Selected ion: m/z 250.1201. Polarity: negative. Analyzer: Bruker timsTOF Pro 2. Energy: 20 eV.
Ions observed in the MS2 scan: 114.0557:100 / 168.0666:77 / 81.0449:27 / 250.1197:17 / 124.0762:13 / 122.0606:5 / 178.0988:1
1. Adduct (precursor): [M-H]-
2. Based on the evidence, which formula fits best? C12H17N3O3
3. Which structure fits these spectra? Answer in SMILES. Cc1cnn(CCC(=O)N2CCCC2C(=O)O)c1
